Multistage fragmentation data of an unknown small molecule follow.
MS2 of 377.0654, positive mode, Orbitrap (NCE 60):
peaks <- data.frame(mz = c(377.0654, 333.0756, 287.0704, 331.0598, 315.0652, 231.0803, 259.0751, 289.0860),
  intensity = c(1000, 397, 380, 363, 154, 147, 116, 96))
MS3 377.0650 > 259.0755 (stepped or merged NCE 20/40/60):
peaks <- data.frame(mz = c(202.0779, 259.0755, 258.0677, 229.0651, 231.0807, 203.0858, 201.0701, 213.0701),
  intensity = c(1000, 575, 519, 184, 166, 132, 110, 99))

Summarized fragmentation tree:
C21H13O7+ -(C3H2O5)-> C18H11O2+
ADDUCT: [M+H]+
FORMULA: C21H12O7
SMILES: O=C(O)c1ccc2c(c1)C1(OC2=O)c2ccc(O)cc2Oc2cc(O)ccc21
NAME: 6-Carboxyfluorescein
